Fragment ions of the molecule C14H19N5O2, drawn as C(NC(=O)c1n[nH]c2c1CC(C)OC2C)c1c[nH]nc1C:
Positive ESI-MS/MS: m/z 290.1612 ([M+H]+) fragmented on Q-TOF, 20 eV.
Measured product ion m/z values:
83.0615:14[C4H7N2+] 95.0612:100[C5H7N2+] 178.0978:2[C9H12N3O+] 179.0820:70[C9H11N2O2+] 196.1086:14[C9H14N3O2+] 208.1086:17[C10H14N3O2+] 290.1616:24[C14H20N5O2+]
